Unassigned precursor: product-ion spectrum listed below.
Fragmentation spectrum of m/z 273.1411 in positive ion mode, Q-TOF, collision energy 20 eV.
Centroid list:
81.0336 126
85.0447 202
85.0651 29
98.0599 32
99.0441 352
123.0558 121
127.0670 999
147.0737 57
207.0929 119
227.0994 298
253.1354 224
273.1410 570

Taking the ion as [M+H]+, the neutral mass is 273.1411 - 1.0073 = 272.1338 Da.
Of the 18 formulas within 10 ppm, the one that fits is C13H18F2N2O2 (+0.7 ppm, RDBE 5).
Observed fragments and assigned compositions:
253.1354 C13H18FN2O2+, loss of hydrogen fluoride (FH)
227.0994 C11H13F2N2O+, loss of ethanol (C2H6O)
207.0929 C11H12FN2O+, loss of C2H7FO
127.0670 C6H8FN2+, loss of C7H11FO2
123.0558 C6H7N2O+, loss of C7H12F2O
85.0447 C5H6F+, loss of C8H13FN2O2
81.0336 C5H5O+, loss of C8H14F2N2O
Each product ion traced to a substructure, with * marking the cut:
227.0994 *C1CC(c2nc(C3CCC(F)(F)C3)no2)C1
123.0558 *c1noc(C2CC(*)C2)n1
81.0336 *COC1CC(*)C1
Confirmed: CCOC1CC(c2nc(C3CCC(F)(F)C3)no2)C1 (C13H18F2N2O2).
